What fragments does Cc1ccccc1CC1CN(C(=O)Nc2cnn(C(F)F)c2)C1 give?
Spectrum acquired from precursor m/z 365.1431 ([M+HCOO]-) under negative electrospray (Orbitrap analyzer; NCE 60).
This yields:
BIG PEAKS (>30%): 41.9980, 44.9977 | MID-SIZE PEAKS (5-30%): 65.9980, 90.0093, 92.0249, 138.0105, 252.1143 | SMALL PEAKS (<5%): 64.0062, 65.0140, 110.9996, 112.0313, 131.0059, 137.0265, 140.0262, 167.0371
